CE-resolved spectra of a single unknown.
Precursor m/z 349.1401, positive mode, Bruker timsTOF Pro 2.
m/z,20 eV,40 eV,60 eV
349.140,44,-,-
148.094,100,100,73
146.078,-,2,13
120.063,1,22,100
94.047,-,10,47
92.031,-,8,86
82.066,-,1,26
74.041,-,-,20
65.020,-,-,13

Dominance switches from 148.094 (C7H12F2N+) to 120.063 (C5H8F2N+) across the collision energy range.
- Ionized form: [M+H]+
- what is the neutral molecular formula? C15H22F2N2O3S
- Resolved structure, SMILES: CCOc1cccc(S(=O)(=O)NC2CCN(CC(F)F)CC2)c1
- What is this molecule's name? N-[1-(2,2-difluoroethyl)piperidin-4-yl]-3-ethoxybenzene-1-sulfonamide
